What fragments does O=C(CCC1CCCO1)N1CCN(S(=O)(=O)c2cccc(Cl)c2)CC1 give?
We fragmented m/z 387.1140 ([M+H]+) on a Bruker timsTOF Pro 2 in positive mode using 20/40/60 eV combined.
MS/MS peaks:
(77.039,0.03) (79.055,0.17) (81.034,0.04) (81.070,0.35) (85.029,0.33) (85.065,0.02) (85.076,0.13) (86.084,0.08) (109.066,0.13) (111.000,0.05) (127.076,1.00) (261.046,0.22) (387.115,0.70)
Collision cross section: 188.3
